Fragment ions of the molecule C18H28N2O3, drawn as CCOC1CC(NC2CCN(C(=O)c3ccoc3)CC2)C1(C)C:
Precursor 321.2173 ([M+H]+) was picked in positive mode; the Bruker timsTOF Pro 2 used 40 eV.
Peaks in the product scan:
77.039:6; 79.054:35; 81.070:100; 83.086:3; 95.013:63; 99.081:4; 109.101:4; 124.039:4; 127.112:3; 138.128:6; 178.087:15
